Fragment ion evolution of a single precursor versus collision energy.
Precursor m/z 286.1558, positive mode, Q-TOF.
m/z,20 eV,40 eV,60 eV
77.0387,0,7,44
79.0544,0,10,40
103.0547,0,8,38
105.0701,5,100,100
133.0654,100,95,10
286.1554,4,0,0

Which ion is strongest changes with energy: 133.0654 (C9H9O+) at the low end, 105.0701 (C8H9+) at the high end.
Q: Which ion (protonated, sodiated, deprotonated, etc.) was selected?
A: [M+H]+
Q: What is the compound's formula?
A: C16H19N3O2
Q: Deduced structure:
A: Cc1noc(C2CCN(C(=O)c3cccc(C)c3C)C2)n1
Q: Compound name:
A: 5-[1-(2,3-dimethylbenzoyl)pyrrolidin-3-yl]-3-methyl-1,2,4-oxadiazole
